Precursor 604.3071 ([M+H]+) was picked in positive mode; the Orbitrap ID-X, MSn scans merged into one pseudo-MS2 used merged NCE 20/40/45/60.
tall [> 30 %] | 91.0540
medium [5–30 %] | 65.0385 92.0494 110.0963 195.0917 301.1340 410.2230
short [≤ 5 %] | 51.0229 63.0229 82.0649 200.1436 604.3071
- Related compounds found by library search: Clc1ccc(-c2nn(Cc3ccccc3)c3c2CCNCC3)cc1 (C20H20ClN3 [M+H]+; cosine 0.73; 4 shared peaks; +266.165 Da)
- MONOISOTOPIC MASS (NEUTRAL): 603.2998
- Formula: C40H37N5O
- Do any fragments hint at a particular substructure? 91.0540 = benzyl/tropylium
- Any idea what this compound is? Deltarasin
- Structural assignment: c1ccc(Cn2c(-c3ccc(OCC(C4CCNCC4)n4c(-c5ccccc5)nc5ccccc54)cc3)nc3ccccc32)cc1
